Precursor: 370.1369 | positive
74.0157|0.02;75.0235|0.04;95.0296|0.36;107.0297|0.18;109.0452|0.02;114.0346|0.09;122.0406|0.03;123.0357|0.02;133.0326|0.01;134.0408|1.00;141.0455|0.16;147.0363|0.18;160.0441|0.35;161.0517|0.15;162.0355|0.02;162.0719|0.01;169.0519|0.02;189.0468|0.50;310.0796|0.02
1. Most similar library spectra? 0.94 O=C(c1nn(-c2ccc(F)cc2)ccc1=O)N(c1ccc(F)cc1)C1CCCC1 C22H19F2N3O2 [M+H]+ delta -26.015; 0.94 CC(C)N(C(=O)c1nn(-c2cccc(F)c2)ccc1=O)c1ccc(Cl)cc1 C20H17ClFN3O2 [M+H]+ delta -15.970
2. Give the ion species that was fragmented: [M+H]+
3. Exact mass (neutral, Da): 369.1289
4. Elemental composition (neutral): C20H17F2N3O2
5. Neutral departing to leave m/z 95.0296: C14H14FN3O2
6. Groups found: amide, benzene ring, aryl fluoride
7. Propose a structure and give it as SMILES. CC(C)N(C(=O)c1nn(-c2ccc(F)cc2)ccc1=O)c1ccc(F)cc1
8. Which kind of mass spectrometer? Bruker timsTOF Pro 2
9. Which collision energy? 60 eV
10. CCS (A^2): 177.3
